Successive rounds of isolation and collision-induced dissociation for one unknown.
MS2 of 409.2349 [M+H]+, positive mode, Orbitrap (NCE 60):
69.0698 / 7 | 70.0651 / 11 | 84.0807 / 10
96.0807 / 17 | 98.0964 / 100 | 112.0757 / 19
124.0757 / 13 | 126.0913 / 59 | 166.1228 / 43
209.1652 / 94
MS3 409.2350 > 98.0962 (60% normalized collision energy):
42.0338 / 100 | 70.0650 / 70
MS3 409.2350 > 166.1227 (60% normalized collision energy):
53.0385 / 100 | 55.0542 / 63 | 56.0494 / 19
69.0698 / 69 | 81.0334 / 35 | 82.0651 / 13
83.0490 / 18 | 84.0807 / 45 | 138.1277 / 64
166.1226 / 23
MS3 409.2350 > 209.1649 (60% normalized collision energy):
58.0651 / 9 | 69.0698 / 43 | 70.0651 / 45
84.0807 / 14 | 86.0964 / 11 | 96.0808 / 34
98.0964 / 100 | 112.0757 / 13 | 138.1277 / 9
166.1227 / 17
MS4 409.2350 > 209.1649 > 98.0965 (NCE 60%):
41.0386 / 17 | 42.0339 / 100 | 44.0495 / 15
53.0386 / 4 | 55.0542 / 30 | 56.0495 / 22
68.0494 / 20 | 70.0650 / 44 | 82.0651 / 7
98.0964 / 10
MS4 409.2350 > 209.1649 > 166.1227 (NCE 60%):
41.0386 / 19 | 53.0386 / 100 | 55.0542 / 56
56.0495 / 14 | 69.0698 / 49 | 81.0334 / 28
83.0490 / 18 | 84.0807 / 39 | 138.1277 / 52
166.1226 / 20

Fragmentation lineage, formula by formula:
C22H29N6O2+ -(C16H17N5O2)-> C6H12N+
C22H29N6O2+ -(C12H13N5O)-> C10H16NO+
C22H29N6O2+ -(C10H8N4O)-> C12H21N2O+ -(C6H9NO)-> C6H12N+
C22H29N6O2+ -(C10H8N4O)-> C12H21N2O+ -(C2H5N)-> C10H16NO+
{"formula": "C22H28N6O2", "smiles": "O=c1c2ccccc2n2c(CN3CCC(C(=O)N4CCCCC4)CC3)nnc2n1C"}
